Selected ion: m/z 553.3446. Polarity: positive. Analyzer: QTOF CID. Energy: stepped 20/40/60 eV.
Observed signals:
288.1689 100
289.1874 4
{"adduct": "[2M+Na]+", "formula": "C14H23N3O2", "precursor_ion": "C28H46N6NaO4+", "fragments": "288.1689 C14H23N3NaO2+"}
